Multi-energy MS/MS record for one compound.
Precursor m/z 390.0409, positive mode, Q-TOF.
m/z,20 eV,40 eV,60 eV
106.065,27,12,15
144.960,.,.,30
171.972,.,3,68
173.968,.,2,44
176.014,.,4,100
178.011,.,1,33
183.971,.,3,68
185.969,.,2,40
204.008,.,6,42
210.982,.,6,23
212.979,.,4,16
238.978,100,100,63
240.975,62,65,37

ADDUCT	[M+H]+
FRAGMENTS	238.978 C10H5Cl2N2O+, 210.982 C9H5Cl2N2+, 144.960 C6H3Cl2+, 106.065 C7H8N+
FORMULA	C18H13Cl2N3O3
SMILES	O=C(NC(C(=O)O)c1ccccc1)c1cnn(-c2ccc(Cl)cc2Cl)c1
